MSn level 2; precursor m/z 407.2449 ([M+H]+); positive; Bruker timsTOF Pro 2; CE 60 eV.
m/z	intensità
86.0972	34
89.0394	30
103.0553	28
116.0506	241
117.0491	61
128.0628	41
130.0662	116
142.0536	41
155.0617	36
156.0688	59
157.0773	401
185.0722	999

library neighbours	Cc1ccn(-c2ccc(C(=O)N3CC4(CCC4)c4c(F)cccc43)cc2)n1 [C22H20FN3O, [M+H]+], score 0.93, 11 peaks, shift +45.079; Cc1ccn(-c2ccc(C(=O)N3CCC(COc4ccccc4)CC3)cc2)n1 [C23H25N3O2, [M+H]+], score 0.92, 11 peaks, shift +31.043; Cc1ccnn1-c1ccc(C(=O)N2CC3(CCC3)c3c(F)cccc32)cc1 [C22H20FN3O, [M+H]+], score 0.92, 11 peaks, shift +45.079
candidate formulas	C18H36Cl2N6 (-0.6 ppm), C24H30N4O2 (+1.8 ppm), C14H34N10S2 (-8.1 ppm), C24H35FO2S (+8.5 ppm); 56 CHNOPSFCl formulas within 10 ppm
formula	C24H30N4O2
precursor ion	C24H31N4O2+
fragments	185.0722 C11H9N2O+; 157.0773 C10H9N2+; 116.0506 C8H6N+
rdbe	12
smiles	Cc1ccn(-c2ccc(C(=O)N3CCC4(CC3)CC4C(=O)N3CCCCC3)cc2)n1
